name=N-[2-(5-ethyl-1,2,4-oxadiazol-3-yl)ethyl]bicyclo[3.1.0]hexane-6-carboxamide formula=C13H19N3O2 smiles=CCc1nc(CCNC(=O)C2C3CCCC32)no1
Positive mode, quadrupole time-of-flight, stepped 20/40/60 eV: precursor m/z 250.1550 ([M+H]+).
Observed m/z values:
strong (>30%): 109.066 81.071
medium (5-30%): 142.098 79.056 250.156 77.040
weak (<5%): 86.072
CCS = 161.1
